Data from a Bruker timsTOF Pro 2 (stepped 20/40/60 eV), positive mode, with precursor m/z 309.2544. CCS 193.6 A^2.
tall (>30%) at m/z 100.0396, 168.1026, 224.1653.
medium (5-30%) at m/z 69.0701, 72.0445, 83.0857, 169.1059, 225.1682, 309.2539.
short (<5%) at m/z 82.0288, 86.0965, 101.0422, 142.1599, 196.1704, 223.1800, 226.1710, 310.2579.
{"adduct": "[M+H]+", "neutral_mass": "308.2464", "precursor_ion": "C18H33N2O2+", "fragments": "224.1653 C13H22NO2+, 168.1026 C9H14NO2+, 100.0396 C4H6NO2+, 83.0857 C6H11+, 72.0445 C3H6NO+", "formula": "C18H32N2O2", "rdbe": "4", "groups": "amide", "smiles": "O=C(CCC(=O)NC1CCCC1)NCCCC1CCCCC1"}
